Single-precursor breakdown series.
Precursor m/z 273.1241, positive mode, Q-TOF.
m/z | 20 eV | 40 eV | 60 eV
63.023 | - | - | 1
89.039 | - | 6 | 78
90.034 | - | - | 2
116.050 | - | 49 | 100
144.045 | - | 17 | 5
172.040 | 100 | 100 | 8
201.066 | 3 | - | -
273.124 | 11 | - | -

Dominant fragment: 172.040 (C10H6NO2+) at low energy, 116.050 (C8H6N+) at high energy.
{"adduct": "[M+H]+", "fragments": "172.040 C10H6NO2+; 144.045 C9H6NO+; 116.050 C8H6N+", "formula": "C15H16N2O3", "smiles": "C(OC)C1CCN1C(=O)c1cccc2ccc(O)nc12"}
